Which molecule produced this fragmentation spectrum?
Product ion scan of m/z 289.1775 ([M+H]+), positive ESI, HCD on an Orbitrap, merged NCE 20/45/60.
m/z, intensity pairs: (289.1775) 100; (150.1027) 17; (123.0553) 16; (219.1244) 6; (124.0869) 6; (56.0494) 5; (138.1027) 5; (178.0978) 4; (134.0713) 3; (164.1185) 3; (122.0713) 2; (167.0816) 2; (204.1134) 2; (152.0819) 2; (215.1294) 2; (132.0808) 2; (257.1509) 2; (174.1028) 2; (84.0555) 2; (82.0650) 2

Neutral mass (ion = [M+H]+): 289.1775 - 1.0073 = 288.1702 Da.
We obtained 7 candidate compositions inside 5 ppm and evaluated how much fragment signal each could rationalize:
C14H20N6O +1.3 ppm, 97%
C11H21FN6O2 -2.7 ppm, 73%
C14H28N2S2 +2.9 ppm, 15%
C12H25N4O2P -4.5 ppm, 73%
Chosen: C14H20N6O. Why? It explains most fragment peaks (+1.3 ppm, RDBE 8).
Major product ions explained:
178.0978 C9H12N3O+, loss of C5H9N3
150.1027 C8H12N3+, loss of C6H9N3O
138.1027 C7H12N3+, loss of C7H9N3O
124.0869 C6H10N3+, loss of C8H11N3O
123.0553 C6H7N2O+, loss of C8H14N4
56.0494 C3H6N+, loss of C11H15N5O
Substructure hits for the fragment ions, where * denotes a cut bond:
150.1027 *CCC(CC*)c1nncn1C
123.0553 *c1cc(C)nc(OC)n1
Result: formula C14H20N6O, SMILES n1(C)cnnc1C1CCN(c2cc(C)nc(OC)n2)CC1
